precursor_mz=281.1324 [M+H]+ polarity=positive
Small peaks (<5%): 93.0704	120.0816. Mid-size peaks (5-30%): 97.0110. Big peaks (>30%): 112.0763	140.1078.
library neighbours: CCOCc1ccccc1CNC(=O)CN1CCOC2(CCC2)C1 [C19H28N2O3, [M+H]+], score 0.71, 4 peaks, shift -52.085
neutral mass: 280.1245
formula: C14H20N2O2S
precursor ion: C14H21N2O2S+
fragments: 140.1078 C8H14NO+, 120.0816 C8H10N+, 112.0763 C6H10NO+, 97.0110 C5H5S+
smiles: O1CCN(C2(C(=O)NCc3cccs3)CCC2)CC1
instrument: Bruker timsTOF Pro 2
collision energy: 40 eV
ccs: 164.5
